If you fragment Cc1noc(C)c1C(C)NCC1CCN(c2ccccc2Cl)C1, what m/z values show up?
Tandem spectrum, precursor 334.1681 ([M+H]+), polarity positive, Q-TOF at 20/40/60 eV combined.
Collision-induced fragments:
strong (>30%): 124.077 [C7H10NO+] 211.101 [C11H16ClN2+] 82.066 [C5H8N+]
medium (5-30%): 194.074 [C11H13ClN+]
weak (<5%): 140.027 [C7H7ClN+] 180.058 [C10H11ClN+] 138.011 [C7H5ClN+] 334.168 [C18H25ClN3O+]
CCS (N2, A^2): 174.6
